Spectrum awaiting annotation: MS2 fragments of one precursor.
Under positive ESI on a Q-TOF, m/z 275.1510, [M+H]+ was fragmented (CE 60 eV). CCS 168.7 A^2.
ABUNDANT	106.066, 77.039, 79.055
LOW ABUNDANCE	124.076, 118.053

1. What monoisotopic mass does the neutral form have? 274.1430
2. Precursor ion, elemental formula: C14H19N4O2+
3. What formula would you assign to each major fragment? 118.053 C7H6N2+; 106.066 C7H8N+; 77.039 C6H5+
4. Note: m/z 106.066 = C7H8N+
5. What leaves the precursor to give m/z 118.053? C7H13N2O2
6. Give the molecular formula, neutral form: C14H18N4O2
7. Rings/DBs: 8
8. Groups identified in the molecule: amide, pyridine
9. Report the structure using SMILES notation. CCc1ccnc(C(=O)NC(C)(C)c2nc(C)no2)c1
